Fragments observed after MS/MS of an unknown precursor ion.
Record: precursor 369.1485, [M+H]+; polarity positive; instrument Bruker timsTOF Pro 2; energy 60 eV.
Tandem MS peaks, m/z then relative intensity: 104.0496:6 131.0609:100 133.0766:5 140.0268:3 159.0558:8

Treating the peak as [M+H]+ leaves a neutral of 369.1485 - 1.0073 = 368.1412 Da.
Mass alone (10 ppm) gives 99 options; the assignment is C20H21ClN4O, error +2.3 ppm, RDBE 12.
Reading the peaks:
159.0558 C9H7N2O+, loss of C11H15ClN2
133.0766 C8H9N2+, loss of C12H13ClN2O
131.0609 C8H7N2+, loss of C12H15ClN2O
104.0496 C7H6N+, loss of C13H16ClN3O
Match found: C20H21ClN4O / O=C(Cc1c[nH]c2ncccc12)N1CCCN(c2ccccc2Cl)CC1
